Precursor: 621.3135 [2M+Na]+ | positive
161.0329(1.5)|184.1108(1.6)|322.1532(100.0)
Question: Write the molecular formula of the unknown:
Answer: C17H21N3O2
Question: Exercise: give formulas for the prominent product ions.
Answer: 322.1532 C17H21N3NaO2+
Question: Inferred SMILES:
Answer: c1ccc(CCN(CC=C)C(=O)NCc2cc(C)on2)cc1
Question: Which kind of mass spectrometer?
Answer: Bruker timsTOF Pro 2
Question: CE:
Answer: 40 eV
Question: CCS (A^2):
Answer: 244.2
